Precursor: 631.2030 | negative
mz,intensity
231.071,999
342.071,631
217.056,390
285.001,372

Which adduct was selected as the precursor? [M+HCOO]-
Possible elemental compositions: C18H32ClF5N8O6 (-0.9 ppm), C33H35N2O4PS (-1.2 ppm), C34H35ClN2O3S (-1.5 ppm), C28H38F3N2O2PS2 (-2.8 ppm), C22H41Cl2N6O4PS (+4.0 ppm); 355 CHNOPSFCl formulas within 5 ppm
What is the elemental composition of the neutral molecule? C34H35ClN2O3S
Major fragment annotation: 342.071 C19H17ClNOS-
Class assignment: Organoheterocyclic compounds > Quinolines and derivatives
Compound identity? Quiflapon
In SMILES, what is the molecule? CC(C)(C)Sc1c(CC(C)(C)C(=O)O)n(Cc2ccc(Cl)cc2)c2ccc(OCc3ccc4ccccc4n3)cc12
Instrument: Orbitrap ID-X
Collision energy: 60% (normalized)
